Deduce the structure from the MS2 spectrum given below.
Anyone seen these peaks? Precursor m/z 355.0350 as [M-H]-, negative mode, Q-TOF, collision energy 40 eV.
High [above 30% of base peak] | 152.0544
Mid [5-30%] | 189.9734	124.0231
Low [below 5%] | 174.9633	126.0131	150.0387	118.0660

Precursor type [M-H]-; M(neutral) = 355.0350 + 1.0073 = 356.0423 Da.
Accurate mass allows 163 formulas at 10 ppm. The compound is C15H17ClN2O2S2 (+0.8 ppm, 8 rings plus double bonds).
Main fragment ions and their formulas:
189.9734 C6H5ClNO2S-, loss of C9H11NS
152.0544 C8H10NS-, loss of C7H6ClNO2S
124.0231 C6H6NS-, loss of C9H10ClNO2S
Formula C15H17ClN2O2S2 - structure O=S(=O)(NCCc1nc2c(s1)CCCC2)c1cccc(Cl)c1.
